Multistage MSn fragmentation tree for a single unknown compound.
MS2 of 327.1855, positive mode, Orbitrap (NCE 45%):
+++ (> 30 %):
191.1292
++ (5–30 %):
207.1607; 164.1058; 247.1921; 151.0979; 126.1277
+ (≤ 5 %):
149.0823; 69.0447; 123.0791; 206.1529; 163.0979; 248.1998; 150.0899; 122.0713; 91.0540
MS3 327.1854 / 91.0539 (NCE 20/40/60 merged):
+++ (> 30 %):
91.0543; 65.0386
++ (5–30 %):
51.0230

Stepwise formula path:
C15H27N4O2S+, minus C8H20N4O2S gives C7H7+
Question: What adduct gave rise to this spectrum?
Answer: [M+H]+
Question: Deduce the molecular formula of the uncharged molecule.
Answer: C15H26N4O2S
Question: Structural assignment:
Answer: C=CCn1c(CS(C)(=O)=O)nnc1N1CCC(C(C)(C)C)C1
